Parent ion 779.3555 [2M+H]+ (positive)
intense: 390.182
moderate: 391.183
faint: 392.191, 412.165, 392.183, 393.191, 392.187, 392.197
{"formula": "C23H23N3O3", "instrument": "Bruker timsTOF Pro 2", "collision_energy": "20 eV", "ccs": "278.2"}
